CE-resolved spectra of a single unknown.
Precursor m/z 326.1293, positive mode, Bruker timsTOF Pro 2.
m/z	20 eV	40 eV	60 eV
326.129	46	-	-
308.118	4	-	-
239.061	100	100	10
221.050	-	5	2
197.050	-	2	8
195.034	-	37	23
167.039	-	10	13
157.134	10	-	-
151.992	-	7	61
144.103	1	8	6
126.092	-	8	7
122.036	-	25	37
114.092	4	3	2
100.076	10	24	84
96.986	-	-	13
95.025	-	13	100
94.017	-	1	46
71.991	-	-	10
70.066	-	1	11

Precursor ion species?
[M+H]+
Annotated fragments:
239.061 C9H11N4O2S+; 195.034 C7H7N4OS+; 167.039 C6H7N4S+; 157.134 C8H17N2O+; 151.992 C5H2N3OS+; 100.076 C5H10NO+; 96.986 C3HN2S+; 70.066 C4H8N+
Assigned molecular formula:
C13H19N5O3S
Structure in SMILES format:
c1cc(-c2nnc(N(C)CC(O)CN3CCOCC3)s2)no1
